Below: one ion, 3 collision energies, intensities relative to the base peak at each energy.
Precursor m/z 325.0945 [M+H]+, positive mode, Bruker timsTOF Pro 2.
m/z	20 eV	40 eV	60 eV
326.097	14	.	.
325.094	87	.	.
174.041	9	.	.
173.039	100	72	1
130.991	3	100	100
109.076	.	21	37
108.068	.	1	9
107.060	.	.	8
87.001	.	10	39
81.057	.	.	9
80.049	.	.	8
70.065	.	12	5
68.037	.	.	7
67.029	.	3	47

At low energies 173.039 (C6H9N2O2S+) dominates the spectrum; 130.991 (C3H3N2O2S+) does so at high energies.
Fragments: 173.039 C6H9N2O2S+; 130.991 C3H3N2O2S+; 109.076 C6H9N2+; 87.001 C2H3N2S+; 67.029 C3H3N2+
Formula: C11H15F3N4O2S
Smiles: CC(C)n1cnc(S(=O)(=O)N(CCC#N)CC(F)(F)F)c1
